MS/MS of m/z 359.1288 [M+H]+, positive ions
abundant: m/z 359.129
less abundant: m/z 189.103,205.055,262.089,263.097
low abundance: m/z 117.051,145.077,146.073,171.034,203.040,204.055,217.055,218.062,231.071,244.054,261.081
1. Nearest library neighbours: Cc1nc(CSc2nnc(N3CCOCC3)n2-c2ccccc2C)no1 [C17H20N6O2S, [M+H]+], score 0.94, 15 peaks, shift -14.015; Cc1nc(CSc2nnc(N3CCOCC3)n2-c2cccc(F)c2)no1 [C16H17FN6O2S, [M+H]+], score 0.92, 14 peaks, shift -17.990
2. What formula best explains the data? C16H18N6O2S
3. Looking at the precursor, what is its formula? C16H19N6O2S+
4. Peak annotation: 263.097 C12H15N4OS+; 231.071 C11H11N4S+; 217.055 C10H9N4S+; 205.055 C9H9N4S+; 203.040 C9H7N4S+
5. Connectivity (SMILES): Cc1nc(CSc2nnc(N3CCOCC3)n2-c2ccccc2)no1
6. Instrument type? Bruker timsTOF Pro 2
7. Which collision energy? stepped 20/40/60 eV
8. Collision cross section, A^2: 182.5
